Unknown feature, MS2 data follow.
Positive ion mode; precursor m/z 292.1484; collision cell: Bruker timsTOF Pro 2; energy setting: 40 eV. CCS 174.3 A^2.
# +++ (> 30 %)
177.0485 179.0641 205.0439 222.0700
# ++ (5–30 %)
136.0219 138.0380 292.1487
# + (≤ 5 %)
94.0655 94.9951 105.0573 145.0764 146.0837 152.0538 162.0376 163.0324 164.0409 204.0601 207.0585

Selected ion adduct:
[M+H]+
Elemental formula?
C15H21N3OS
Identify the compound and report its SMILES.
CCC(CC)NC(=O)c1sc2nc(C)nc(C)c2c1C
